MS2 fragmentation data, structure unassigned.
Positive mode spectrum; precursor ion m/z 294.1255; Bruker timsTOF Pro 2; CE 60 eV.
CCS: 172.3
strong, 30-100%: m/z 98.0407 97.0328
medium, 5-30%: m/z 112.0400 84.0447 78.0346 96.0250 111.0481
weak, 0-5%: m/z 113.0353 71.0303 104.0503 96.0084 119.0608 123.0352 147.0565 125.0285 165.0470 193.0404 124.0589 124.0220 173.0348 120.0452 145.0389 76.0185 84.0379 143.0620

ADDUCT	[M+H]+
PRECURSOR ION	C14H17FN3O3+
FORMULA	C14H16FN3O3
GROUPS	amide; imide; pyridine; aryl fluoride
SMILES	CCCN(C(=O)c1ccncc1F)C1CC(=O)N(C)C1=O
